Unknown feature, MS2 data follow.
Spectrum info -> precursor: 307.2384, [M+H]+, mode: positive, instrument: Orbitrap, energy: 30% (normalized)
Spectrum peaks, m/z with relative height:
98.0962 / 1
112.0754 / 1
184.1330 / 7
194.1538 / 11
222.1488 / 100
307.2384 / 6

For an [M+H]+ ion, the uncharged species has mass 307.2384 - 1.0073 = 306.2311 Da.
Note: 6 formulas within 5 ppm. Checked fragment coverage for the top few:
C11H30N8S -0.9 ppm, 1%
C18H30N2O2 +1.3 ppm, 100%
C15H31FN2O3 -2.4 ppm, 1%
C13H31ClN6 +4.1 ppm, 1%
C16H35O3P -4.1 ppm, 0%
For C18H30N2O2, m/z 194.1538 corresponds to C12H20NO+; C11H30N8S offers no such fragment.
Highest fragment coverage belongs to C18H30N2O2, which deviates by +1.3 ppm and has RDBE 5.
Fragments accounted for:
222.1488 C13H20NO2+, loss of piperidine (C5H11N)
194.1538 C12H20NO+, loss of C6H11NO
The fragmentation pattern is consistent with C1CCN(C(=O)C2CCC(C(=O)N3CCCCC3)CC2)CC1, formula C18H30N2O2.
